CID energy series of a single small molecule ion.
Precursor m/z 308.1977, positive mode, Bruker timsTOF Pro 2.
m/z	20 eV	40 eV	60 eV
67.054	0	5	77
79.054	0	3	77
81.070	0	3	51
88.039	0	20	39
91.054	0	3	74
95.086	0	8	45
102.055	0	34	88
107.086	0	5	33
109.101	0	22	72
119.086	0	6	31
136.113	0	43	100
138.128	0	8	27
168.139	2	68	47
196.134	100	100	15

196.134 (C11H18NO2+) dominates at low energy and 136.113 (C9H14N+) at high energy.
{"adduct": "[M+H]+", "formula": "C16H25N3O3", "smiles": "CCCc1noc(CN2C(C(=O)OC)CC3CCCCC32)n1"}
